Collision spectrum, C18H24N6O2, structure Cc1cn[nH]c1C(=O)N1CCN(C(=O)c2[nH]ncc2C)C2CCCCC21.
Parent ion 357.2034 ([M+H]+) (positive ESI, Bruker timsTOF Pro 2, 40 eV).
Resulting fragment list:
249.1717 = 71 "C13H21N4O+", 232.1446 = 75 "C13H18N3O+", 231.1609 = 28 "C13H19N4+", 152.0822 = 1000 "C7H10N3O+", 141.1389 = 22 "C8H17N2+", 109.0400 = 381 "C5H5N2O+", 108.0561 = 169 "C5H6N3+", 98.0970 = 33 "C6H12N+"
